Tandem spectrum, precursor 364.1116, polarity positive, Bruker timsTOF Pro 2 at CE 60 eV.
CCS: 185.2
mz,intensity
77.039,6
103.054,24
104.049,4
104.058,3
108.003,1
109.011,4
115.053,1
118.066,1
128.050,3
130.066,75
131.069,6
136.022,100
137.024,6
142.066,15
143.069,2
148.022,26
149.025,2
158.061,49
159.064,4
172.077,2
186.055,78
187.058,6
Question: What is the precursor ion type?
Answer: [M+H]+
Question: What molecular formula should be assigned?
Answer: C20H17N3O2S
Question: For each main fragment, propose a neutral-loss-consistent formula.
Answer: 186.055 C11H8NO2+, 158.061 C10H8NO+, 148.022 C8H6NS+, 136.022 C7H6NS+, 130.066 C9H8N+
Question: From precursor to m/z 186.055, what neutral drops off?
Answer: C9H10N2S
Question: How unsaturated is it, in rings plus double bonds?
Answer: 14
Question: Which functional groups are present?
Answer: amide; benzene ring; pyridine; thiazole
Question: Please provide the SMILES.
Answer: Cc1ccc2ncc(C(=O)N(C)Cc3nc4ccccc4s3)c(O)c2c1
